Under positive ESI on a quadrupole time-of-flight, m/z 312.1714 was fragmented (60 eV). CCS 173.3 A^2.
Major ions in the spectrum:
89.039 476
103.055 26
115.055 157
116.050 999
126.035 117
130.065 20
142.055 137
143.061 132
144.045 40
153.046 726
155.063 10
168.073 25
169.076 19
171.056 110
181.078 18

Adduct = [M+H]+
Formula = C18H21N3O2
Smiles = CC1CN(C(=O)c2ccccc2-c2cn[nH]c2)CC(C2CC2)O1
Name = 2-cyclopropyl-6-methyl-4-[2-(1H-pyrazol-4-yl)benzoyl]morpholine
